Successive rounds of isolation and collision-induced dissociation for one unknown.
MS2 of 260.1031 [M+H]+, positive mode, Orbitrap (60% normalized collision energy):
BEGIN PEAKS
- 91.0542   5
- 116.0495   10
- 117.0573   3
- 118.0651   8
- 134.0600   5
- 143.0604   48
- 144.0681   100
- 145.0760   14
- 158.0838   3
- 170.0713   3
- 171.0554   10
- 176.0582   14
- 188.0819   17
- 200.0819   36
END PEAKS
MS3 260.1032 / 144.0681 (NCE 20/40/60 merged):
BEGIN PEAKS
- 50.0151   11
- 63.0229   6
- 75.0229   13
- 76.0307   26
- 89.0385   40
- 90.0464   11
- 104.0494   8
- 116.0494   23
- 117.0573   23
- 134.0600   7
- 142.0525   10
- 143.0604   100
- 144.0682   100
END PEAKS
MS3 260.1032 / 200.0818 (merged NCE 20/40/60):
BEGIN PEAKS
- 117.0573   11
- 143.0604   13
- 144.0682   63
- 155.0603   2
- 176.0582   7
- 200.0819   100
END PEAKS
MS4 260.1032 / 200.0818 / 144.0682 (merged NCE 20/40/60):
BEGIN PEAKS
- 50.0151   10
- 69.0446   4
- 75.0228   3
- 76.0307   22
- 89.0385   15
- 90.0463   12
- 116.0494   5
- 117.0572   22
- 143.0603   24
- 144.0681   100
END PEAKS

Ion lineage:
C13H14N3O3+, minus C4H6NO3 gives C9H8N2+
C13H14N3O3+, minus C2H4O2 gives C11H10N3O+, minus C2H2NO gives C9H8N2+
1. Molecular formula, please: C13H13N3O3
2. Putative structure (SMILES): C(CC(=O)O)NC(=O)c1cccc(-n2ccnc2)c1
